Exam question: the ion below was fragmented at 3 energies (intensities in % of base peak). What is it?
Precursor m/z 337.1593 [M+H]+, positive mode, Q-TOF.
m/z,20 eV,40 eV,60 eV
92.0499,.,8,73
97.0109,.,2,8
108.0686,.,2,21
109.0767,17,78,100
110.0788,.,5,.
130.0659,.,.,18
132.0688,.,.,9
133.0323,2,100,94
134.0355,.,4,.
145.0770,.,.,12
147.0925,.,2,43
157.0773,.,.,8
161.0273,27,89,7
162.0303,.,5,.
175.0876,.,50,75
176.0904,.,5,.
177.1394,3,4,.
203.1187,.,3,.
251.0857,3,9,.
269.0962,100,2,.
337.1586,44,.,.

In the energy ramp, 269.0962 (C12H17N2O3S+) starts as the base peak and 109.0767 (C6H9N2+) ends as it.
Empirical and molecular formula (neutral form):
C17H24N2O3S
Report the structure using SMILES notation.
C1CCC(Nc2cccc(NC(=O)CC3CCS(=O)(=O)C3)c2)C1
